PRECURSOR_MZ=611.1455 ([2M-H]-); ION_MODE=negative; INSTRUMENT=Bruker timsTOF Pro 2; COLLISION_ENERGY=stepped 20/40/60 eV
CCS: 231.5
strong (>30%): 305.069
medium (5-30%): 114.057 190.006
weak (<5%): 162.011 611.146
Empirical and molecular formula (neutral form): C15H15ClN2O3
Enter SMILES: O=C(Cc1c[nH]c2ccc(Cl)cc12)NCC1(C(=O)O)CC1
Best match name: 1-{[2-(5-chloro-1H-indol-3-yl)acetamido]methyl}cyclopropane-1-carboxylic acid
